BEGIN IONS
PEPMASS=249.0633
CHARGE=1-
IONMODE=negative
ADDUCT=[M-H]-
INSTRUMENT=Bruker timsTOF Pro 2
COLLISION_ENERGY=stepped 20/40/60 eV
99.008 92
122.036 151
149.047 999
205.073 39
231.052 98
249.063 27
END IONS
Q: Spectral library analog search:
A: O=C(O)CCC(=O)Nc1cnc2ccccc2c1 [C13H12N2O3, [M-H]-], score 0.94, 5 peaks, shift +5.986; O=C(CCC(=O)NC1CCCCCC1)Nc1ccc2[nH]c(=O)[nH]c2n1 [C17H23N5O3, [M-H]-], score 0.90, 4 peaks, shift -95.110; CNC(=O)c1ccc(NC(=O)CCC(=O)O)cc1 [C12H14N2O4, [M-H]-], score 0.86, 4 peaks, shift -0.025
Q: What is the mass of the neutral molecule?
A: 250.0702
Q: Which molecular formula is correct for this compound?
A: C10H10N4O4
Q: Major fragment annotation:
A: 231.052 C10H7N4O3-; 149.047 C6H5N4O-; 99.008 C4H3O3-
Q: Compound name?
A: 3-({2-oxo-1H,2H,3H-imidazo[4,5-b]pyridin-5-yl}carbamoyl)propanoic acid
Q: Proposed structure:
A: O=C(O)CCC(=O)Nc1ccc2[nH]c(=O)[nH]c2n1
